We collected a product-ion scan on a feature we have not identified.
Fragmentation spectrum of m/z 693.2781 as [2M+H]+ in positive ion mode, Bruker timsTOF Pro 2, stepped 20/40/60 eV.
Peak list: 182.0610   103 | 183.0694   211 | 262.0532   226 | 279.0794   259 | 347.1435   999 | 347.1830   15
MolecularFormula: C18H22N2O3S
Connectivity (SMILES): CC(NCc1cccnc1Oc1cccc(S(C)(=O)=O)c1)C1CC1
Which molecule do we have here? (1-cyclopropylethyl)({[2-(3-methanesulfonylphenoxy)pyridin-3-yl]methyl})amine
